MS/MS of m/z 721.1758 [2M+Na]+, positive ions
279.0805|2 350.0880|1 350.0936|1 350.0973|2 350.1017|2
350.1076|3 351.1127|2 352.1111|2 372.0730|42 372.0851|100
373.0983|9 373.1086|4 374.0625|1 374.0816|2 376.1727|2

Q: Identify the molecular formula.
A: C15H15F4NO4
Q: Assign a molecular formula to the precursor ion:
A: C30H30F8N2NaO8+
Q: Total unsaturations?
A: 7
Q: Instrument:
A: Bruker timsTOF Pro 2
Q: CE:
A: 40 eV
Q: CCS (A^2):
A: 249.4
